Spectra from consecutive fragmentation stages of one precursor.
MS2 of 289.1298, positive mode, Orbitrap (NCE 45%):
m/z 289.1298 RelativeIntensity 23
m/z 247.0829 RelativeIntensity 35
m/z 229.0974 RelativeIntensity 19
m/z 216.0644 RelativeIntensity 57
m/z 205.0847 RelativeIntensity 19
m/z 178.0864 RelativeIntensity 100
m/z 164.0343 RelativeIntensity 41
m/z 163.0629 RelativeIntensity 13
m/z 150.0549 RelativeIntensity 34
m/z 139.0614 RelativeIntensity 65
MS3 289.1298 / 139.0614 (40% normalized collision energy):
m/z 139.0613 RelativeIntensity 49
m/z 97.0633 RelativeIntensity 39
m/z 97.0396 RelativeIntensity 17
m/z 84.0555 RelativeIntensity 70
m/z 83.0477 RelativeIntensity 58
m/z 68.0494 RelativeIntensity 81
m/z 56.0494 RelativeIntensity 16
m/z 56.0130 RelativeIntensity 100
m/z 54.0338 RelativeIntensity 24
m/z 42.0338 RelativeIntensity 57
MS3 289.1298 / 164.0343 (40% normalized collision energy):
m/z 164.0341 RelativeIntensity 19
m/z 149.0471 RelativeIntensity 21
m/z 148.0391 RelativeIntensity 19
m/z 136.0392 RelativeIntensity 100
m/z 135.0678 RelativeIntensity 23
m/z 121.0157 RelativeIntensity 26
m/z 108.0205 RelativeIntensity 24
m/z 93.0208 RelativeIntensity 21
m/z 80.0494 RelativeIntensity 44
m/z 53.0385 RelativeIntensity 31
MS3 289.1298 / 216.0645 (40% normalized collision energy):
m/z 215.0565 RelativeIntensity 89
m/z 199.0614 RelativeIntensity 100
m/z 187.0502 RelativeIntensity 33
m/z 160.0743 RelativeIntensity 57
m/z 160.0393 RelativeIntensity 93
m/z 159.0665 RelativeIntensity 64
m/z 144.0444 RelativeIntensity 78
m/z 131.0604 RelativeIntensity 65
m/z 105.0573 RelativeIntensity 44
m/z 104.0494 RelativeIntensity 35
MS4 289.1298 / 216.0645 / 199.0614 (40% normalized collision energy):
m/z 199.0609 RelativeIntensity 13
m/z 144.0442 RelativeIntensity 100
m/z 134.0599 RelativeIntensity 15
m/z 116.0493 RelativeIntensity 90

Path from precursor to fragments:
C14H17N4O3+, minus C9H10O2 gives C5H7N4O+
C14H17N4O3+, minus C6H11N3 gives C8H6NO3+
Question: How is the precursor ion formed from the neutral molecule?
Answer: [M+H]+
Question: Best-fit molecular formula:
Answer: C14H16N4O3
Question: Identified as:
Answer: 6-methoxy-2-methyl-4-(1-methyl-1H-1,2,3-triazole-5-carbonyl)-3,4-dihydro-2H-1,4-benzoxazine
Question: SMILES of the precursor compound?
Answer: COc1ccc2c(c1)N(C(=O)c1cnnn1C)CC(C)O2
